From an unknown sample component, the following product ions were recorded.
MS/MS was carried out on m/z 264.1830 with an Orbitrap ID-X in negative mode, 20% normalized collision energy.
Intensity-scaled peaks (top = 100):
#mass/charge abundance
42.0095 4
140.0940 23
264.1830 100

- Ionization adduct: [M-H]-
- Deduce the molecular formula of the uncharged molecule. C13H23N5O
- Structure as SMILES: CC(CN(C)C(=O)C1CCCC1(C)C)c1nn[nH]n1
